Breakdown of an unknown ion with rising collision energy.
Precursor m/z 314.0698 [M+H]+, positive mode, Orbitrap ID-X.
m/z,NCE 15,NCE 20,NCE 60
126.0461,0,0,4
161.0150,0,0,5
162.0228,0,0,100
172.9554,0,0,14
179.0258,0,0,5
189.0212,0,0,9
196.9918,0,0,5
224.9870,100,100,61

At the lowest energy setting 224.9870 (C11H7Cl2O+) is the base peak; at the highest, 162.0228 (C10H7Cl+) is.
FRAGMENTS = 224.9870 C11H7Cl2O+; 162.0228 C10H7Cl+
FORMULA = C15H17Cl2NO2
SMILES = c1(Cl)ccc(-c2ccc(CNC(C)(C)CO)o2)c(Cl)c1
